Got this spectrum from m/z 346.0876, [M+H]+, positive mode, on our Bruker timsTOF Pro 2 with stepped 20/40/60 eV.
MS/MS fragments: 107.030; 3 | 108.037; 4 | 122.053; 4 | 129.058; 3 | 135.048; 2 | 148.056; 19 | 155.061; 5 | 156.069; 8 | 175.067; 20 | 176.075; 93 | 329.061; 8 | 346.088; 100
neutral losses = H3N (ammonia) to 329.061
formula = C16H13ClFN5O
smiles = NC(=O)c1cnc(NCc2ccc(-n3ccnc3)c(F)c2)c(Cl)c1
name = 5-chloro-6-({[3-fluoro-4-(1H-imidazol-1-yl)phenyl]methyl}amino)pyridine-3-carboxamide
